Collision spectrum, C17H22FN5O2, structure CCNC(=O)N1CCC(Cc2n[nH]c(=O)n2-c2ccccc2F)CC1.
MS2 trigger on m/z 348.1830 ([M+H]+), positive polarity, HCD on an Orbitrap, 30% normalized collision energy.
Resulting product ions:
192.0568(3) 260.1195(28) 261.1150(2) 274.0992(2) 277.1464(25) 286.0992(5) 303.1255(100)
